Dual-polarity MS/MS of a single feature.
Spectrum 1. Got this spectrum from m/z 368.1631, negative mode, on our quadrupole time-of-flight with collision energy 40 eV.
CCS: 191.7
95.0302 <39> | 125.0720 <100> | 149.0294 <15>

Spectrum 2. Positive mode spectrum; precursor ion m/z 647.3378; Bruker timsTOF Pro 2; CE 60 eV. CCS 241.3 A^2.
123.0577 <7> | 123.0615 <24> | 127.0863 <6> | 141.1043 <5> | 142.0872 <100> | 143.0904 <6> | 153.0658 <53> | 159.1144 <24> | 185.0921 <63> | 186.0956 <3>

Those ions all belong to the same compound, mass 323.1649 from 368.1631 as [M+HCOO]-, 323.1653 from 647.3378 as [2M+H]+.
formula: C16H22FN3O3
fragments: from the [2M+H]+ precursor, 185.0921 C8H13N2O3+; 159.1144 C7H15N2O2+; 153.0658 C7H9N2O2+; 142.0872 C7H12NO2+; 127.0863 C6H11N2O+
smiles: O=C(NC1CCCN(C(=O)OC)C1)NC(C)c1ccc(F)cc1
